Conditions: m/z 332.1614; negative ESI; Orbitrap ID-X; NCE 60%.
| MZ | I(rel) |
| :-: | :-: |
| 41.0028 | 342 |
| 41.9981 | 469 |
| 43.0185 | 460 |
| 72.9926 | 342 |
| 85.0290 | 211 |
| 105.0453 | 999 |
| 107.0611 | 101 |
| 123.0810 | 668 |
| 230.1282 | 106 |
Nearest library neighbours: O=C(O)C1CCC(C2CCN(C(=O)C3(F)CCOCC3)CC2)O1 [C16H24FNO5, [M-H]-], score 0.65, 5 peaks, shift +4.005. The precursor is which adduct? [M-H]-. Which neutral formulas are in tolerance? C17H23N3O4 (-0.5 ppm), C11H24N7O3P (+2.6 ppm), C12H23F4N3O3 (+3.4 ppm); 18 CHNOPSFCl formulas within 5 ppm. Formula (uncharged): C17H23N3O4. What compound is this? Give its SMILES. O=C(O)C1CCC(C2CCN(C(=O)c3cnc4n3CCC4)CC2)O1.
